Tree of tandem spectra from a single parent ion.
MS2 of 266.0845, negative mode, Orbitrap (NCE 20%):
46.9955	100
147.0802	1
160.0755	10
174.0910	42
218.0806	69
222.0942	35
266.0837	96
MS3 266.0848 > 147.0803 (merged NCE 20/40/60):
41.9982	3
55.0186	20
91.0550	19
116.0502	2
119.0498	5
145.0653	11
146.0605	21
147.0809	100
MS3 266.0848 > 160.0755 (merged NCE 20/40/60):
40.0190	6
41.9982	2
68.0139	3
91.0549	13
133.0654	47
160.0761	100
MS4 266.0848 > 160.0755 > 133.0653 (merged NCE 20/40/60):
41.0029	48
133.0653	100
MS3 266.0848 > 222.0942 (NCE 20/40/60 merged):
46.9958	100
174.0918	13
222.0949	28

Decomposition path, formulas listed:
C13H16NO3S- -(C3H6O2S)-> C10H10NO- -(CHN)-> C9H9O-
C13H16NO3S- -(CO2)-> C12H16NOS-
adduct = [M-H]-
formula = C13H17NO3S
name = methyl-N-(4-methylbenzoyl)homocysteine
smiles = CSCCC(NC(=O)c1ccc(C)cc1)C(=O)O
